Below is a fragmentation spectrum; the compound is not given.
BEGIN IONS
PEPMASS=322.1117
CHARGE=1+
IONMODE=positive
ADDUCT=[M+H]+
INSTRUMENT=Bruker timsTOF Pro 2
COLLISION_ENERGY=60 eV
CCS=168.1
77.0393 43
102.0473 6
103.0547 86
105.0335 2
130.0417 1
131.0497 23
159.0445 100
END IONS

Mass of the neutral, [M+H]+ basis: 322.1117 - 1.0073 = 321.1044 Da
Filtering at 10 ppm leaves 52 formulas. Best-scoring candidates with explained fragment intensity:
C14H13F2N5O2 +2.2 ppm, 100%
C16H19NO4S +2.9 ppm, 100%
C9H14ClF2N9 +4.8 ppm, 100%
C17H12FN5O +5.7 ppm, 100%
Both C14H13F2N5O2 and C16H19NO4S rationalize the MS/MS pattern to the same extent, and the correct formula is C16H19NO4S (+2.9 ppm, RDBE 8).
Fragments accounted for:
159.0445 C10H7O2+, loss of C6H13NO2S
131.0497 C9H7O+, loss of C7H13NO3S
103.0547 C8H7+, loss of C8H13NO4S
102.0473 C8H6+, loss of C8H14NO4S
77.0393 C6H5+, loss of C10H15NO4S; phenyl
Fragmentation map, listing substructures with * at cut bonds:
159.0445 *C(=O)c1c(C)oc2ccccc12
131.0497 *c1c(C)oc2ccccc12
Identified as N-cyclopropyl-N-(2-methanesulfonylethyl)-2-methyl-1-benzofuran-3-carboxamide (C16H19NO4S); SMILES: Cc1oc2ccccc2c1C(=O)N(CCS(C)(=O)=O)C1CC1
